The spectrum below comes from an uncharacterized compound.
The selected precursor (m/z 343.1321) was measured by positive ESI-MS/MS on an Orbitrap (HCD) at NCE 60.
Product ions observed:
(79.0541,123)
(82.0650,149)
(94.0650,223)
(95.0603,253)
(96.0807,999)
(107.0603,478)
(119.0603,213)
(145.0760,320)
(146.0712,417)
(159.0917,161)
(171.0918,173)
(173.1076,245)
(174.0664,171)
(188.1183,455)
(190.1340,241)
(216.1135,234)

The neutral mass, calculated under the [M+H]+ assumption, is 343.1321 - 1.0073 = 342.1248 Da.
Got 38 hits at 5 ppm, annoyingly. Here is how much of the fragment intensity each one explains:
C18H19ClN4O +0.2 ppm, 100%
C17H19N4O2P +0.8 ppm, 100%
C13H16F2N6O3 -1.1 ppm, 100%
C16H15FN6O2 +2.3 ppm, 100%
Product-ion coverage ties C18H19ClN4O with C17H19N4O2P; formula assigned as C18H19ClN4O (+0.2 ppm, RDBE 11).
Can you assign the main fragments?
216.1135 C12H14N3O+, loss of C6H6ClN
190.1340 C11H16N3+, loss of C7H4ClNO
188.1183 C11H14N3+, loss of C7H6ClNO
173.1076 C11H13N2+, loss of C7H7ClN2O
145.0760 C9H9N2+, loss of C9H11ClN2O
107.0603 C6H7N2+, loss of C12H13ClN2O
96.0807 C6H10N+, loss of C12H10ClN3O
95.0603 C5H7N2+, loss of C13H13ClN2O
94.0650 C6H8N+, loss of C12H12ClN3O
Bond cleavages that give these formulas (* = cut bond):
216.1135 *C(=O)N1CCC2CN(c3ccccn3)CC21
190.1340 *N1CCC2CN(c3ccccn3)CC21
188.1183 *N1CCC2CN(c3ccccn3)CC21
173.1076 *CCC1CN(c2ccccn2)CC1*
Our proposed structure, O=C(Nc1ccccc1Cl)N1CCC2CN(c3ccccn3)CC21, matches the formula C18H19ClN4O.
